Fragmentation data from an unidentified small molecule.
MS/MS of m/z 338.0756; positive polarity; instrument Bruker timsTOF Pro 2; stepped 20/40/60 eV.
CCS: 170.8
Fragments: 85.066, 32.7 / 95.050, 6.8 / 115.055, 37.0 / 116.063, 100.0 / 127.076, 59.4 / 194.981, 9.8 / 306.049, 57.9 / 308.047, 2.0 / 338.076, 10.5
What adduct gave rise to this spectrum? [M+H]+
What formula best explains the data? C16H20BrNO2
Structure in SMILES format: COCCC1(C(=O)NC2CC2c2ccccc2Br)CC1
